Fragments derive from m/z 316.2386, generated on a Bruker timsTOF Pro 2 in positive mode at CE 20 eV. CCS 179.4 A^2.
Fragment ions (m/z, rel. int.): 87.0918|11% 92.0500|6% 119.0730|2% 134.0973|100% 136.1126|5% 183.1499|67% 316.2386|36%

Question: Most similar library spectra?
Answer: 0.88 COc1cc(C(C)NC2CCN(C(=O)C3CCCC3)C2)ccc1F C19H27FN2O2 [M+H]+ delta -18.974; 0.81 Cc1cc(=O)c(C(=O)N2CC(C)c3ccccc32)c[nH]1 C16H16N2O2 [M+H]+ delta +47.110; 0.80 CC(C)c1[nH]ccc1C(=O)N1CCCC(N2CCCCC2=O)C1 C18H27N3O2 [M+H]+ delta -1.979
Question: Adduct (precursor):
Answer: [M+H]+
Question: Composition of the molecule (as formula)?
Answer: C19H29N3O
Question: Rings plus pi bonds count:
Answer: 7
Question: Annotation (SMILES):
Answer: CCCC(NC1CCN(C(=O)C2CCCC2)C1)c1cccnc1
